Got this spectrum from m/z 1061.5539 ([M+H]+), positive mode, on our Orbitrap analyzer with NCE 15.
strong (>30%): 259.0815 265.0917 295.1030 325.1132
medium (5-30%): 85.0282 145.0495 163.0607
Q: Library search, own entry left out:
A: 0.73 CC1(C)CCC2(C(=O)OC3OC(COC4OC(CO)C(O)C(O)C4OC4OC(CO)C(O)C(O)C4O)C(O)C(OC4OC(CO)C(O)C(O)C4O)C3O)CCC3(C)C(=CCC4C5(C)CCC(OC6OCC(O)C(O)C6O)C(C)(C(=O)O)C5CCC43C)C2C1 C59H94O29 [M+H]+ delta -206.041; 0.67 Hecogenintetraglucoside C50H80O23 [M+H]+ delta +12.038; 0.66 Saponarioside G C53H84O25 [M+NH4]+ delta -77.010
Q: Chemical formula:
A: C52H84O22
Q: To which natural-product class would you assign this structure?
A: Terpenoids > Triterpenoids
Q: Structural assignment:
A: CC1(C)CCC2(C(=O)O)C(O)CC3(C)C(=CCC4C5(C)CCC(OC6OC(COC7OCC(O)C(O)C7OC7OCC(O)C(O)C7O)C(O)C(O)C6OC6OC(CO)C(O)C(O)C6O)C(C)(C)C5CCC43C)C2C1
Q: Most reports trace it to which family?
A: Fabaceae
